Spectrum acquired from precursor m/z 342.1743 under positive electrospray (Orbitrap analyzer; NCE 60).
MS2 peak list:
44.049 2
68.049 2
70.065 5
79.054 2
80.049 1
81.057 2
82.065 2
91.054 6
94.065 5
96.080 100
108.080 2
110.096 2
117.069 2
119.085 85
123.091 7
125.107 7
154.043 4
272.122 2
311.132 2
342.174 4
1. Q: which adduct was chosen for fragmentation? [M+H]+
2. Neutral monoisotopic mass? 341.1674
3. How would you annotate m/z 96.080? C6H10N+
4. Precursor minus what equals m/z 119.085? C9H13N5S
5. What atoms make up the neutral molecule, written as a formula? C18H23N5S
6. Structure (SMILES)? C1CC(c2nnc3sc(Cc4ccc(C)c(C)c4)nn23)CCN1C
